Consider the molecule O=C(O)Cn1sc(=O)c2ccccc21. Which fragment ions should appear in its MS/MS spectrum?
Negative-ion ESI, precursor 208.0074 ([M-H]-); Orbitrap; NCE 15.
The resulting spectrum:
strong (>30%): 164.017
medium (5-30%): 92.050 136.022
weak (<5%): 208.007
